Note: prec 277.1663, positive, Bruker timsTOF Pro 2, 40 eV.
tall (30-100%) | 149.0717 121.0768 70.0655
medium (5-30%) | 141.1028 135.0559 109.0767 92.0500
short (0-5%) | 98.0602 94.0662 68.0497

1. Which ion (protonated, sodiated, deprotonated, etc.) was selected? [M+H]+
2. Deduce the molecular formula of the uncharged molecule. C14H20N4O2
3. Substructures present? amide; tertiary amine; pyridine
4. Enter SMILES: CN(CC(=O)NCC=C)CC(=O)Nc1cccc(C)n1
5. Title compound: 2-[methyl({[(6-methylpyridin-2-yl)carbamoyl]methyl})amino]-N-(prop-2-en-1-yl)acetamide
